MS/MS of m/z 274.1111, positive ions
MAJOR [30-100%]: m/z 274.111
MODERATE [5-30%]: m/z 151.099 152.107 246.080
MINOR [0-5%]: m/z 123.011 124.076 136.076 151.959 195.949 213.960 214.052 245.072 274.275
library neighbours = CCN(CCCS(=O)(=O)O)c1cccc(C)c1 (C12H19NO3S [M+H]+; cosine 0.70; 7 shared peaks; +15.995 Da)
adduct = [M+H]+
neutral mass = 273.1035
formula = C12H19NO4S
fragments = 246.080 C10H16NO4S+; 152.107 C9H14NO+; 151.099 C9H13NO+
smiles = CCN(CCCS(=O)(=O)O)c1cccc(OC)c1
instrument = Orbitrap ID-X
collision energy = NCE 20
